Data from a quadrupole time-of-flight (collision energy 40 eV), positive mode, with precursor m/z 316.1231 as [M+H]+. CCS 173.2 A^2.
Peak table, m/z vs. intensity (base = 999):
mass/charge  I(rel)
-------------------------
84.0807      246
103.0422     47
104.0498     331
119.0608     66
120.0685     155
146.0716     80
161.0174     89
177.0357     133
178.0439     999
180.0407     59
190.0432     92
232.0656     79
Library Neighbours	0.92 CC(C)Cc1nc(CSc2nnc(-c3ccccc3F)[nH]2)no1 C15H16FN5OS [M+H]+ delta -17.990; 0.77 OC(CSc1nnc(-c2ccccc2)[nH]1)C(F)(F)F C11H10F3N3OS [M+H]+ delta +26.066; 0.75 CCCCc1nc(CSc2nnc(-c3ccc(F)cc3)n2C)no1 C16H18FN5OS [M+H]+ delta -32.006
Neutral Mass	315.1154
Formula	C15H17N5OS
Fragments	232.0656 C10H10N5S+, 190.0432 C9H8N3S+, 178.0439 C8H8N3S+, 161.0174 C8H5N2S+, 146.0716 C8H8N3+, 120.0685 C7H8N2+, 119.0608 C7H7N2+
Groups	thioether; benzene ring
Smiles	CC(C)Cc1nc(CSc2nnc(-c3ccccc3)[nH]2)no1
